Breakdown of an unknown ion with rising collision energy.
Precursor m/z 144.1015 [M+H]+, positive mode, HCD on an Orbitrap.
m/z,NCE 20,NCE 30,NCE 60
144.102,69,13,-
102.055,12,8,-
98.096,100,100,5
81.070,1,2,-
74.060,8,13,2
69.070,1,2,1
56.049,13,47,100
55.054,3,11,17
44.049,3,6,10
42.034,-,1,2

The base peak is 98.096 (C6H12N+) when the collision energy is low and 56.049 (C3H6N+) when it is high.
{"fragments": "102.055 C4H8NO2+, 98.096 C6H12N+, 74.060 C3H8NO+, 56.049 C3H6N+, 55.054 C4H7+", "formula": "C7H13NO2", "smiles": "CC1CN(C(C)C(=O)O)C1"}
